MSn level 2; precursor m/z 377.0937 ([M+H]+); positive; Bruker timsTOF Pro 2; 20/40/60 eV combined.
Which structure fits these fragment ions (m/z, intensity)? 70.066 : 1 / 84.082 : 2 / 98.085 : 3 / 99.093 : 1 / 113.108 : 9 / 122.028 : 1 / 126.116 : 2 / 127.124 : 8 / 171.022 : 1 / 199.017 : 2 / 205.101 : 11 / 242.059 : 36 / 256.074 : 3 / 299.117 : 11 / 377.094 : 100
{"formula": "C15H21ClN2O5S", "smiles": "OC(=O)c1ccc(OCCN2CCN(S(C)(=O)=O)C(C)C2)c(Cl)c1"}
